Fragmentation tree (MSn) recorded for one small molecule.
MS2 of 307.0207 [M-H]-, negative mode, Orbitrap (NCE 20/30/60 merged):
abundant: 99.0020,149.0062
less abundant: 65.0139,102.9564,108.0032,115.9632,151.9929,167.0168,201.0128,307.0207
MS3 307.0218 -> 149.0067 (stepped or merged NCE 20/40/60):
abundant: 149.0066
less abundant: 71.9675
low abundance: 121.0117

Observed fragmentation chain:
C13H11N2O3S2- -(C5H6N2O2S)-> C8H5OS-
Question: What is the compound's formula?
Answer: C13H12N2O3S2
Question: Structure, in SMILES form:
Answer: COC(=O)c1ccccc1SCC(=O)Nc1nccs1
